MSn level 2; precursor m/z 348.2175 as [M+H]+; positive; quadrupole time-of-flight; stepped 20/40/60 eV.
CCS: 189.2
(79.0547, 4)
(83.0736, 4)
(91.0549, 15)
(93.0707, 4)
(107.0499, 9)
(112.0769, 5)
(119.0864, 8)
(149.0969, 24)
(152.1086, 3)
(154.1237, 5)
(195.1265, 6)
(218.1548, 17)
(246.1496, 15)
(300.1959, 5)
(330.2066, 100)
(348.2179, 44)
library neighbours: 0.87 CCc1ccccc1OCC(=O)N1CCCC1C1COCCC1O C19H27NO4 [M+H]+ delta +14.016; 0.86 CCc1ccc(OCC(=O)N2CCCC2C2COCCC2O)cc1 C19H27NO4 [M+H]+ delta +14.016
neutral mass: 347.2097
candidate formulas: C20H29NO4 (+1.6 ppm), C10H27F2N7O4 (+2.8 ppm), C15H29F4NO3 (+5.4 ppm), C20H30ClN3 (-7.5 ppm), C18H28F3NO2 (+8.7 ppm); 21 CHNOPSFCl formulas within 10 ppm
formula: C20H29NO4
fragments: 330.2066 C20H28NO3+; 246.1496 C15H20NO2+; 218.1548 C14H20NO+; 195.1265 C11H17NO2+; 149.0969 C10H13O+; 119.0864 C9H11+; 107.0499 C7H7O+; 91.0549 C7H7+
neutral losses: H2O (water) to 330.2066
groups: amide, alcohol, benzene ring, pyrrolidine
smiles: CC(C)c1ccc(OCC(=O)N2CCCC2C2COCCC2O)cc1
